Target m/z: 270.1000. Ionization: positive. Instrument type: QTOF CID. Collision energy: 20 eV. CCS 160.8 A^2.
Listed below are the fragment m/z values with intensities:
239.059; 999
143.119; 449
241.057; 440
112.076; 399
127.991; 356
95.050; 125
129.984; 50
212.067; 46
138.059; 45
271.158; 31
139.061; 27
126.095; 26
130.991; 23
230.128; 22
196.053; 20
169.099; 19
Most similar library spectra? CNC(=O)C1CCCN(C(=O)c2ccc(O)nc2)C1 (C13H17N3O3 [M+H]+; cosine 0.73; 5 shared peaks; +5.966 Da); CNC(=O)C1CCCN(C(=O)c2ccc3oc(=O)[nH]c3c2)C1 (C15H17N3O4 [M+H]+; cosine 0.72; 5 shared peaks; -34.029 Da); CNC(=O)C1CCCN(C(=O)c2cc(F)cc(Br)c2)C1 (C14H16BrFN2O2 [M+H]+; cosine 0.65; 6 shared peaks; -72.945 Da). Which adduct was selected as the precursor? [M+H]+. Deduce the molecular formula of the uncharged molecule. C12H16ClN3O2. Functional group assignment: amide; aryl chloride. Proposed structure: CNC(=O)C1CCCC1NC(=O)c1cc(Cl)c[nH]1.
